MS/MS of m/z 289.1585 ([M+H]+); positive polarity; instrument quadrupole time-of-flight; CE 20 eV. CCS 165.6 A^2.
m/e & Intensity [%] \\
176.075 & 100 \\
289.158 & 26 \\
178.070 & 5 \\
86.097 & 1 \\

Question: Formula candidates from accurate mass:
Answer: C13H24N2O3S (+1.6 ppm), C14H17FN6 (+4.7 ppm), C15H25ClO3 (+6.9 ppm), C11H21FN6S (-7.0 ppm), C14H25O4P (+7.6 ppm); 18 CHNOPSFCl formulas within 10 ppm
Question: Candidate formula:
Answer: C13H24N2O3S
Question: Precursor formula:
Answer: C13H25N2O3S+
Question: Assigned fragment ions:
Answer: 176.075 C7H14NO2S+
Question: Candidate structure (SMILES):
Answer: C1CCCCN1C(=O)C(C)N1CCCS(=O)(=O)CC1
